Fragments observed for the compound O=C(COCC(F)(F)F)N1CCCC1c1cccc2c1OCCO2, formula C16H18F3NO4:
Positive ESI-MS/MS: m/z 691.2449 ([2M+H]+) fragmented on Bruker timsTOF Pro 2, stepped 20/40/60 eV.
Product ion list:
346.1263=100% = C16H19F3NO4+; 210.0738=75% = C8H11F3NO2+; 189.0913=10% = C12H13O2+; 182.0783=7% = C7H11F3NO+
CCS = 238.8
